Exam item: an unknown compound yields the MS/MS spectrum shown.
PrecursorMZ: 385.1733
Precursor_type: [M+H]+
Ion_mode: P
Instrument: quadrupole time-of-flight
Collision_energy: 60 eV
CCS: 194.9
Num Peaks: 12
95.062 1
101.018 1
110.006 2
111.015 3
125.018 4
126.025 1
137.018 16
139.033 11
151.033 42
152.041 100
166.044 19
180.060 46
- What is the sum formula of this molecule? C17H28N4O2S2
- Which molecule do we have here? 4-tert-butyl-N-methyl-N-({6-methylimidazo[2,1-b][1,3]thiazol-5-yl}methyl)piperidine-1-sulfonamide
- What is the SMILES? Cc1nc2sccn2c1CN(C)S(=O)(=O)N1CCC(C(C)(C)C)CC1
